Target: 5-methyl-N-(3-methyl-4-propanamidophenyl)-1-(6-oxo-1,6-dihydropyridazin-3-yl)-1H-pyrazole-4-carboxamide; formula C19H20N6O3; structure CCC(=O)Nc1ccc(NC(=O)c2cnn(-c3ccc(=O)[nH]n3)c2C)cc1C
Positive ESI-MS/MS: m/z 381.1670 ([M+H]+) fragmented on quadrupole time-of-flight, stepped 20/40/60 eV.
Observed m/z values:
121.0768 (Intensität 3)
122.0356 (Intensität 2)
136.0515 (Intensität 3)
146.0485 (Intensität 10)
148.0516 (Intensität 16)
177.0785 (Intensität 14)
203.0576 (Intensität 100)
325.1422 (Intensität 49)
363.1573 (Intensität 3)
381.1684 (Intensität 60)
Ion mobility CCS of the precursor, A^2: 205.5
